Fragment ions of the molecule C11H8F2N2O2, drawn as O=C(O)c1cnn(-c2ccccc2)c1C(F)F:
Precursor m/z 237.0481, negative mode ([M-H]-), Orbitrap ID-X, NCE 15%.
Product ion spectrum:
+++, >30%: 173.051 [C10H6FN2-], 193.057 [C10H7F2N2-] | ++, 5-30%: 146.041, 237.047 [C11H7F2N2O2-] | +, <5%: 117.027 [C4H3F2N2-], 153.045 [C10H5N2-]
